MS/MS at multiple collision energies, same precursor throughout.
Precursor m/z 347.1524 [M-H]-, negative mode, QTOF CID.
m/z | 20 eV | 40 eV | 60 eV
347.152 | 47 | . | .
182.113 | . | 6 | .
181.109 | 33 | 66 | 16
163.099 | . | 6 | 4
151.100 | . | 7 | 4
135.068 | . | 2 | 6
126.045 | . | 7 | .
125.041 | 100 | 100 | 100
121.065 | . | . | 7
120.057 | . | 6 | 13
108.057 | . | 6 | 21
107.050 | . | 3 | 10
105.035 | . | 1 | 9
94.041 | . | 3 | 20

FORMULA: C17H21FN4O3
SMILES: c1(OCC(=O)N(C)CC2OCCC2c2ncn[nH]2)cc(C)ccc1F
NAME: 2-(2-fluoro-5-methylphenoxy)-N-methyl-N-{[(2S,3S)-3-(1H-1,2,4-triazol-5-yl)oxolan-2-yl]methyl}acetamide
